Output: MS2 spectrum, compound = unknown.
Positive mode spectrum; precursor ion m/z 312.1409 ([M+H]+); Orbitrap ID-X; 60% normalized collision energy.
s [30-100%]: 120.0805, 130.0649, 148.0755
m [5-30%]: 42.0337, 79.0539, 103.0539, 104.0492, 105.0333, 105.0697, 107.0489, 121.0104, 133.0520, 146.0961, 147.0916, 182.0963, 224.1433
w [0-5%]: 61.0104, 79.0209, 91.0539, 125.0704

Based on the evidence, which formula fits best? C19H21NOS. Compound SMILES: CC1SC(c2ccccc2)N(c2ccc(C(C)C)cc2)C1=O.
